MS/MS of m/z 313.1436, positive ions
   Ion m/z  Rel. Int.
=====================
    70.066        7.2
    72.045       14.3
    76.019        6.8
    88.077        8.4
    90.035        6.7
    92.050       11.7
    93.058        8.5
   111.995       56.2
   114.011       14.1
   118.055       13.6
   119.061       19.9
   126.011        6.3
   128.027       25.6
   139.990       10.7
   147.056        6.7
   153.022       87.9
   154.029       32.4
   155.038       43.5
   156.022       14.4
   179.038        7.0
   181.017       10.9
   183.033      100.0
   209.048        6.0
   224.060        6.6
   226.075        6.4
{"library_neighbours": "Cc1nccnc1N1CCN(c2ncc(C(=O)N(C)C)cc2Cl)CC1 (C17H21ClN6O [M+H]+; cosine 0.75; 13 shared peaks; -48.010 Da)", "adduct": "[M+H]+", "neutral_mass": "312.1353", "candidate_formulas": "C16H21FO5 (-3.1 ppm), C14H21ClN4O2 (+3.3 ppm), C10H19F3N6S (+6.2 ppm), C10H25N4O3PS (-7.0 ppm); 40 CHNOPSFCl formulas within 10 ppm", "formula": "C14H21ClN4O2", "fragments": "183.033 C8H8ClN2O+; 155.038 C7H8ClN2+; 153.022 C7H6ClN2+; 119.061 C7H7N2+; 111.995 C5H3ClN+", "groups": "amide, alcohol, tertiary amine, pyridine, piperazine, aryl chloride", "smiles": "CN(C)C(=O)c1cnc(N2CCN(CCO)CC2)c(Cl)c1", "name": "5-chloro-6-[4-(2-hydroxyethyl)piperazin-1-yl]-N,N-dimethylpyridine-3-carboxamide", "instrument": "Bruker timsTOF Pro 2", "collision_energy": "60 eV"}
